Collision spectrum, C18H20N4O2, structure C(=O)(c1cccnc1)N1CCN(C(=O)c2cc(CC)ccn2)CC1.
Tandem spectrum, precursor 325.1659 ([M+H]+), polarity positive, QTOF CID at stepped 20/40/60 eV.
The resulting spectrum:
(77.0356 28) | (77.0388 126) C6H5+ | (78.0335 415) C5H4N+ | (79.0531 65) | (106.0281 303) C6H4NO+ | (106.0651 708) C7H8N+ | (124.0754 22) | (177.1021 23) C10H13N2O+ | (325.1661 1000) C18H21N4O2+
CCS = 176.6
